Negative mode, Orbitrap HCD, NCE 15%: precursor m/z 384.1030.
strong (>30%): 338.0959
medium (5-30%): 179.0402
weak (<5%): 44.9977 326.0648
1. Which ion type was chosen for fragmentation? [M+HCOO]-
2. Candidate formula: C18H17N3O2S
3. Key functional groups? amide, thioether, benzene ring
4. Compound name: N-(4-{[(5-PHENYL-1,3,4-OXADIAZOL-2-YL)METHYL]SULFANYL}PHENYL)PROPANAMIDE
5. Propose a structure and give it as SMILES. c1(NC(=O)CC)ccc(SCc2nnc(-c3ccccc3)o2)cc1
